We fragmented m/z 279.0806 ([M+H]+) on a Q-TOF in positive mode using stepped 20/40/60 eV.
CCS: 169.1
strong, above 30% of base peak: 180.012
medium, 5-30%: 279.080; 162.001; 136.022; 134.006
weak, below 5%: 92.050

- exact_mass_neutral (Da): 278.0725
- For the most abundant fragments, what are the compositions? 180.012 C8H6NO2S+; 162.001 C8H4NOS+; 136.022 C7H6NS+; 134.006 C7H4NS+
- m/z 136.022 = C7H6NS+
- Identify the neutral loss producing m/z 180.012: C5H9NO
- Write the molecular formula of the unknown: C13H14N2O3S
- RDB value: 8
- List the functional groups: ester; amide; pyridine; thiophene
- Resolved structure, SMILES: CC(C)NC(=O)COC(=O)c1cnc2ccsc2c1
